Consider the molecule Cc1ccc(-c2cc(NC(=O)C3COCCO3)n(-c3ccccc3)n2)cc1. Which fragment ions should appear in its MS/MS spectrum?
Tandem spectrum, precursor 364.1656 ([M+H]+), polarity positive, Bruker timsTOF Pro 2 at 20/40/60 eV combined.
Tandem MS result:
LOW ABUNDANCE:
274.135, 233.108, 209.108, 118.066, 106.066
LESS ABUNDANT:
336.172, 276.114
ABUNDANT:
364.168, 250.135
Collision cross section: 193.1
